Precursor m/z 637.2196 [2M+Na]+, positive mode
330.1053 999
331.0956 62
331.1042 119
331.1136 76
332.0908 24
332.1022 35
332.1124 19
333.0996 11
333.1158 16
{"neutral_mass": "307.1155", "formula": "C15H18FN3OS", "instrument": "Bruker timsTOF Pro 2", "collision_energy": "20 eV", "ccs": "239.6"}
